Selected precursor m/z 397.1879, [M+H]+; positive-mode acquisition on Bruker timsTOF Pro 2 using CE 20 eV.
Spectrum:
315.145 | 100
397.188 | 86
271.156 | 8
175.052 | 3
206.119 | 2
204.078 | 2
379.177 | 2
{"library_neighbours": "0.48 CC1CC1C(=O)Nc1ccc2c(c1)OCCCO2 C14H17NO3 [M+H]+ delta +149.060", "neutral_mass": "396.1798", "formula": "C21H24N4O4", "precursor_ion": "C21H25N4O4+", "fragments": "315.145 C16H19N4O3+, 271.156 C15H19N4O+, 175.052 C9H7N2O2+", "smiles": "Cc1ccc(C(=O)N2CCC(C)(CNC(=O)c3cc(-c4ccc(C)o4)n[nH]3)C2)o1"}
